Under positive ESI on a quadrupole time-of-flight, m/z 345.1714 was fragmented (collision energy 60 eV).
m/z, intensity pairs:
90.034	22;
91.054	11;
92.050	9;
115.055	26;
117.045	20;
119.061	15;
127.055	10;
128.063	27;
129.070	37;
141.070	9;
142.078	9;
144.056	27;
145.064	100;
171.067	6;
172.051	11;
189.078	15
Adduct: [M+H]+
Neutral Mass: 344.1637
Precursor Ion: C21H21N4O+
Diagnostic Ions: 91.054 = benzyl/tropylium
Formula: C21H20N4O
Smiles: O=C(NCC1CC12CCc1ccccc12)c1cccc(-n2cncn2)c1
Name: N-({2',3'-dihydrospiro[cyclopropane-1,1'-inden]-3-yl}methyl)-3-(1H-1,2,4-triazol-1-yl)benzamide
